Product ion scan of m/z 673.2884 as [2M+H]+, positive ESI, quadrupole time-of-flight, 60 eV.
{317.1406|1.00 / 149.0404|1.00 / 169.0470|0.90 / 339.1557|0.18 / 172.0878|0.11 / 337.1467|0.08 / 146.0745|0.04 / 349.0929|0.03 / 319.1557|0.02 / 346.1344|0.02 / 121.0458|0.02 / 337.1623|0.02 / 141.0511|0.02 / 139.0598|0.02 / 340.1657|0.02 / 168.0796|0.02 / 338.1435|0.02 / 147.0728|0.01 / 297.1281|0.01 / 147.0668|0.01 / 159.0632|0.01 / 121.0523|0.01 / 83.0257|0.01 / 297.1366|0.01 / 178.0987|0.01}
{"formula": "C16H18F2N4O2", "precursor_ion": "C32H37F4N8O4+", "rdbe": "9", "groups": "amide; benzene ring; piperidine", "smiles": "CC(F)(F)c1ccc(C(=O)N2CCCC(c3nc(=O)[nH][nH]3)C2)cc1"}
